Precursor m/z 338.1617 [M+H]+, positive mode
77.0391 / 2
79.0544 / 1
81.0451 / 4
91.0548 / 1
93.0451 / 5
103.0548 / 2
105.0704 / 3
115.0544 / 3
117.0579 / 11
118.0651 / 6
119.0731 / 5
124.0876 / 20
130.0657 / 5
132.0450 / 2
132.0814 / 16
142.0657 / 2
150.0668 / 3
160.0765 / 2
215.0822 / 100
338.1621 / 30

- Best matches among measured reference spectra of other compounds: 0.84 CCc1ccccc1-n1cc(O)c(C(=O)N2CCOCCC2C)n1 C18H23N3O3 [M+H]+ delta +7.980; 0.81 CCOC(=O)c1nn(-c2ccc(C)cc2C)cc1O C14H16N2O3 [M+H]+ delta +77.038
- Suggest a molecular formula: C18H19N5O2
- Proposed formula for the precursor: C18H20N5O2+
- MS2 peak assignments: 215.0822 C12H11N2O2+; 124.0876 C6H10N3+; 93.0451 C5H5N2+; 81.0451 C4H5N2+
- Class-specific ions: 77.0391 = phenyl
- Which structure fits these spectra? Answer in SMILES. CCc1ccccc1-n1cc(O)c(C(=O)N(C)Cc2cnccn2)n1
- What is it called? 1-(2-ethylphenyl)-4-hydroxy-N-methyl-N-[(pyrazin-2-yl)methyl]-1H-pyrazole-3-carboxamide
- Which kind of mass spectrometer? Bruker timsTOF Pro 2
- CE: 20/40/60 eV combined
- Collision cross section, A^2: 177.4
